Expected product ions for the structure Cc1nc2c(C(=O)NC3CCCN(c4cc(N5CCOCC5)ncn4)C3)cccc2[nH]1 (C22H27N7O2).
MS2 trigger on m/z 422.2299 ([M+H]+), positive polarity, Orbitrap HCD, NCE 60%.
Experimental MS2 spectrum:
M/Z	RA [%]
131.060	4
137.071	2
149.071	6
158.071	7
159.055	10
159.067	12
177.066	100
181.108	4
193.108	41
219.124	28
247.155	88
264.182	4
